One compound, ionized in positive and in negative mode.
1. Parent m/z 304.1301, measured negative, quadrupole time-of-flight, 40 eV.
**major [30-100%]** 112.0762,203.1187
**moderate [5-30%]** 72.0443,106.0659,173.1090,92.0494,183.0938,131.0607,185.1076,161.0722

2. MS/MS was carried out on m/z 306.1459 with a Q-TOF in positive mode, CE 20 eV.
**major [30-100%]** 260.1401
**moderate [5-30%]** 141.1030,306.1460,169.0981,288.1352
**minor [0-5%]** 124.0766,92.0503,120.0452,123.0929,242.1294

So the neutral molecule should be 305.1374 from 304.1301 as [M-H]-, 305.1386 from 306.1459 as [M+H]+.
Give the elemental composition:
C15H19N3O4
What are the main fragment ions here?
from the [M-H]- precursor, 203.1187 C12H15N2O-; 173.1090 C11H13N2-; 112.0762 C6H10NO-; 106.0659 C7H8N-; 72.0443 C3H6NO-
Assigned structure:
CNC(=O)C1CCC(C(=O)O)N(C(=O)c2ncccc2C)C1
